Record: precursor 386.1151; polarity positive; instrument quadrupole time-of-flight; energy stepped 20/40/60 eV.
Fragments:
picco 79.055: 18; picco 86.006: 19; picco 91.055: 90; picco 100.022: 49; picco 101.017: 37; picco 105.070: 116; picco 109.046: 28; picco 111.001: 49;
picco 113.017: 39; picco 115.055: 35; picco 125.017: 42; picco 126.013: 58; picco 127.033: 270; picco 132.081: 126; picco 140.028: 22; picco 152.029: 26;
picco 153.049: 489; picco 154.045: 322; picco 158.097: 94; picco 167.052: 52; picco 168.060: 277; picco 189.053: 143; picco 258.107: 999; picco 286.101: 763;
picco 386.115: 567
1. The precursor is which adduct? [M+H]+
2. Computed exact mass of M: 385.1072
3. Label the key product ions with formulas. 286.101 C15H16N3OS+, 189.053 C9H8F3O+, 105.070 C8H9+
4. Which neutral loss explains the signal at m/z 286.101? C2H3F3O
5. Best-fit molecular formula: C17H18F3N3O2S
6. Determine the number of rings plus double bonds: 9
7. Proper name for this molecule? 2-phenyl-1-[4-(1,3-thiazol-2-yl)piperazin-1-yl]-2-(2,2,2-trifluoroethoxy)ethan-1-one
8. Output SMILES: O=C(C(OCC(F)(F)F)c1ccccc1)N1CCN(c2nccs2)CC1
